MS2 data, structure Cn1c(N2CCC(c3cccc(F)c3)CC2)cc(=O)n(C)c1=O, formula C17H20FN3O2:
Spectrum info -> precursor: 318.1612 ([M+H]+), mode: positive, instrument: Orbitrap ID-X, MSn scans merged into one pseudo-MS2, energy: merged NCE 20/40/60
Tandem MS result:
strong (>30%): 318.1612 [C17H21FN3O2+]
medium (5-30%): 135.0605 [C9H8F+] 232.1135 168.0769 [C7H10N3O2+] 82.0287 109.0448 [C7H6F+] 123.0603 [C8H8F+] 115.0542 [C9H7+] 56.0495 [C3H6N+] 69.0447 82.0651 [C5H8N+] 133.0448 [C9H6F+] 84.0444 219.1297
weak (<5%): 110.0600 250.1236 163.0920 [C11H12F+] 42.0339 [C2H4N+] 63.0229 [C5H3+] 95.0491
